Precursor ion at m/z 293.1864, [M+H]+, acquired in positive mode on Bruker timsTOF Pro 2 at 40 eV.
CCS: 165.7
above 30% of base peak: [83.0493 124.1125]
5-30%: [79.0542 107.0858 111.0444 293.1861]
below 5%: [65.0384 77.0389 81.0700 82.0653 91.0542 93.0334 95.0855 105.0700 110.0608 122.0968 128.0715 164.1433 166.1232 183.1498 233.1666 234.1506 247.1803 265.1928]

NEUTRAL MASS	292.1787
PRECURSOR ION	C16H25N2O3+
NEUTRAL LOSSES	CO (carbon monoxide) to 265.1928
FORMULA	C16H24N2O3
RDBE	6
GROUPS	amide; piperidine; pyrrolidine
SMILES	N1(C(=O)C23CC(CO2)C3)C2CCC1CC(CNC(C)=O)C2
